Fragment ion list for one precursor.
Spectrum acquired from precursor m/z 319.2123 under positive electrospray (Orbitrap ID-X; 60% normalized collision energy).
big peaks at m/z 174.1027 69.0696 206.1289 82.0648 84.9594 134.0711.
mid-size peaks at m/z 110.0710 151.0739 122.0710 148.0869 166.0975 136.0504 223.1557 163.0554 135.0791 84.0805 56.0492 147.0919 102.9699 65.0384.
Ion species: [M+H]+
Fragment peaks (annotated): 206.1289 C11H16N3O+; 174.1027 C10H12N3+; 69.0696 C5H9+
The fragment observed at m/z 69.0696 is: C5H9+
So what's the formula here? C17H26N4O2
From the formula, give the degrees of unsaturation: 7
Translate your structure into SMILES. COC1CC(CNC(=O)C2CCCC2)N(c2cc(C)ncn2)C1
